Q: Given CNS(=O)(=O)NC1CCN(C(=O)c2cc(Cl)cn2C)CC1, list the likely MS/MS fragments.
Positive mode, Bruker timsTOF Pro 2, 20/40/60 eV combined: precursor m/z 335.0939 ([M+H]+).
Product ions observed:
Major, over 30%:
142.006 [C6H5ClNO+] 304.052 [C11H15ClN3O3S+]
Moderate, 5 to 30%:
114.011 242.106 [C11H17ClN3O+] 78.035 [C5H4N+]
Minor, up to 5%:
87.000 189.033 [C6H9N2O3S+] 261.046
Collision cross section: 241.1
